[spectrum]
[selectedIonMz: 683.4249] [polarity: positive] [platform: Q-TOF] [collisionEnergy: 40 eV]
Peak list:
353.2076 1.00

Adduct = [2M+Na]+
Neutral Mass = 330.2168
Formula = C17H26N6O
